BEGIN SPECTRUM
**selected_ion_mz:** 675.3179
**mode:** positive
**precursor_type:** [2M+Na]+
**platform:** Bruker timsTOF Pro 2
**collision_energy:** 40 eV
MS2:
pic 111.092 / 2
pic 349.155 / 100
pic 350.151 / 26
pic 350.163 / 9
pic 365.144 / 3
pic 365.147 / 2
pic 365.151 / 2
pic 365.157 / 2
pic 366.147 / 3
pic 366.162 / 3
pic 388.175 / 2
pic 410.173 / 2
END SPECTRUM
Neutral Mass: 326.1630
Formula: C19H22N2O3
Groups: amide, alcohol, benzene ring
Smiles: c1ccc2c(c1)CCC(CC(=O)N1CC(c3cc(CO)on3)C1)C2
Name: 1-{3-[5-(hydroxymethyl)-1,2-oxazol-3-yl]azetidin-1-yl}-2-(1,2,3,4-tetrahydronaphthalen-2-yl)ethan-1-one
